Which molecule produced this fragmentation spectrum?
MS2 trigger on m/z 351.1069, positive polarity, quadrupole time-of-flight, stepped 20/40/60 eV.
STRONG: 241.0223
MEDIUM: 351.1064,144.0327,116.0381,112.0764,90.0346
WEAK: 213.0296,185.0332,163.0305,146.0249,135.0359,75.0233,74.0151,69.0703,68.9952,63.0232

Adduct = [M+H]+
Neutral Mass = 350.0991
Precursor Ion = C16H14F3N4O2+
Fragments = 75.0233 C6H3+; 68.9952 CF3+
Formula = C16H13F3N4O2
Rdbe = 11
Groups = benzene ring, trifluoromethyl
Smiles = FC(F)(F)c1nc(-c2ccc(-c3nc(C4CCCC4)no3)cc2)no1
